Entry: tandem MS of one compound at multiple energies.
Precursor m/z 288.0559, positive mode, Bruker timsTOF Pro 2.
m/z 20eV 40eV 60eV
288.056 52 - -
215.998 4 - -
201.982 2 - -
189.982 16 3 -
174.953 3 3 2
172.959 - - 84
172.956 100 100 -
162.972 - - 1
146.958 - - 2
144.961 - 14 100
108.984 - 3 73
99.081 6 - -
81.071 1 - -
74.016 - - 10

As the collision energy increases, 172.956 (C7H3Cl2O+) gives way to 144.961 (C6H3Cl2+) as the dominant ion.
Q: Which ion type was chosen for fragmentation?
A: [M+H]+
Q: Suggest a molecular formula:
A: C13H15Cl2NO2
Q: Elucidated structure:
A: CC(NC(=O)c1c(Cl)cccc1Cl)C1CCOC1
